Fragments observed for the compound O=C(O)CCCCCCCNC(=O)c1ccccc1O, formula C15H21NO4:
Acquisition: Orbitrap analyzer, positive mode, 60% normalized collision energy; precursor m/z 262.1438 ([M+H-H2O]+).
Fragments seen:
55.0541 [156] "C4H7+"
65.0384 [125] "C5H5+"
121.0282 [999] "C7H5O2+"
142.1226 [84] "C8H16NO+"
